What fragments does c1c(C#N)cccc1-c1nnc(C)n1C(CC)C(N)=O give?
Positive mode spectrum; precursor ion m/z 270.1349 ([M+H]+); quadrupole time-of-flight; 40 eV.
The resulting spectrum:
data = [(102.0342, 22, "C7H4N+"), (116.0500, 26), (117.0455, 31), (129.0457, 45), (144.0562, 97), (185.0828, 999, "C10H9N4+")]
